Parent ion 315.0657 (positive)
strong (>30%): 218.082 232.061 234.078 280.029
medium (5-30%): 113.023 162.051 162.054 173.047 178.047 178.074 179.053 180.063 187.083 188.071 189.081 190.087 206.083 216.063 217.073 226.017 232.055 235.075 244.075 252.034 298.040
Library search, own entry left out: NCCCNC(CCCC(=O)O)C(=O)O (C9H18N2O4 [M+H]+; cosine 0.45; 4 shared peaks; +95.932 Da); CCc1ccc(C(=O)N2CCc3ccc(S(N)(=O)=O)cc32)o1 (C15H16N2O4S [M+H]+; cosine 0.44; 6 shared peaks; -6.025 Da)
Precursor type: [M+H]+
Which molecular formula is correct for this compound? C12H14N2O6S
What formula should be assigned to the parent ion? C12H15N2O6S+
Elucidated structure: COc1ccc(S(N)(=O)=O)cc1NC(=O)C1CC1C(=O)O
Which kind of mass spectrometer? Bruker timsTOF Pro 2
Collision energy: 20 eV
CCS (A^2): 175.3
